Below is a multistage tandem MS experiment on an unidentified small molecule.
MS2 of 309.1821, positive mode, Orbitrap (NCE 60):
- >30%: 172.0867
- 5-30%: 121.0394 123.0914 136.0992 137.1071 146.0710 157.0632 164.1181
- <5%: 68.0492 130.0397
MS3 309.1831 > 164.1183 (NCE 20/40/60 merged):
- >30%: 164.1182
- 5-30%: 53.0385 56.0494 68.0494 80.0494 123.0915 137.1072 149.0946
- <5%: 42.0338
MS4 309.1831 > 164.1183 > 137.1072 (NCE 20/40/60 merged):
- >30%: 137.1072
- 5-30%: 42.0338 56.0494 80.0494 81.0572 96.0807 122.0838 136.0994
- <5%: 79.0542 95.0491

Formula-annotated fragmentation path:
C17H21N6+ -(C8H7N3)-> C9H14N3+ -(CHN)-> C8H13N2+
Question: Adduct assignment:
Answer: [M+H]+
Question: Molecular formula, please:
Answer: C17H20N6
Question: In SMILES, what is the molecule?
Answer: CCc1cc(N2CCN(c3cc(C#N)ccn3)CC2)nc(C)n1
